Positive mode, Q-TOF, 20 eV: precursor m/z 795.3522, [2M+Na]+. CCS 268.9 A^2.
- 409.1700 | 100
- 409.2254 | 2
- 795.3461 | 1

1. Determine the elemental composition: C22H24F2N2O2
2. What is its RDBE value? 11
